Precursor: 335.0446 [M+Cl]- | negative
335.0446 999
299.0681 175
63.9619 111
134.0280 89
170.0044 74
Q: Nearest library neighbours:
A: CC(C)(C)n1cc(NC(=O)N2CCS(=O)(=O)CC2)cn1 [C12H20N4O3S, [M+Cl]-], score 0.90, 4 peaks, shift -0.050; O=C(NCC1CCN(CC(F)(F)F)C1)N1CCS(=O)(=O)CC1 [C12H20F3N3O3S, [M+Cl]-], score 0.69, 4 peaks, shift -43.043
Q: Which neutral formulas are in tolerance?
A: C21H10F2 (+0.5 ppm), C16H16N2S2 (-1.0 ppm), C10H15F3N2O3S (-1.2 ppm); 27 CHNOPSFCl formulas within 5 ppm
Q: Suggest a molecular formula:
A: C10H15F3N2O3S
Q: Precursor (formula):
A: C10H15ClF3N2O3S-
Q: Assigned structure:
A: O=C(NCC1(C(F)(F)F)CC1)N1CCS(=O)(=O)CC1
Q: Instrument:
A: Orbitrap ID-X
Q: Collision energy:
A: NCE 15/20/60 merged
